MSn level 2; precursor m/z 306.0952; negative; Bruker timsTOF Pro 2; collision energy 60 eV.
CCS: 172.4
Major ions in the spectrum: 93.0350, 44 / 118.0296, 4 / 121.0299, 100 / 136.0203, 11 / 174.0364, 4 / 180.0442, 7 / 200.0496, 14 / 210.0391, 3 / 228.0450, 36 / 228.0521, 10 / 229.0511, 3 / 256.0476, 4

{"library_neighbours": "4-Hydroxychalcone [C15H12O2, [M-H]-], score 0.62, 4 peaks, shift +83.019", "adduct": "[M-H]-", "formula": "C16H15F2NO3", "fragments": "136.0203 C7H3FNO-, 121.0299 C7H5O2-, 118.0296 C7H4NO-, 93.0350 C6H5O-", "smiles": "COc1ccc(CC(=O)Nc2ccc(F)cc2F)cc1OC"}
